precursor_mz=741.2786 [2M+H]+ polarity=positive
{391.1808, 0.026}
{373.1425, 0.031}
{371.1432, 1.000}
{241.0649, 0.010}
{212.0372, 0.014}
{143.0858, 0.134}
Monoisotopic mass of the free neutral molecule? 370.1351. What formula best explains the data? C20H22N2O3S. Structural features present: amide; sulfonamide; benzene ring. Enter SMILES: c1ccc(C(=O)NC2C3CCc4ccccc4C32)cc1S(=O)(=O)N(C)C. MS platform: Bruker timsTOF Pro 2. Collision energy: 20 eV. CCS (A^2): 258.0.
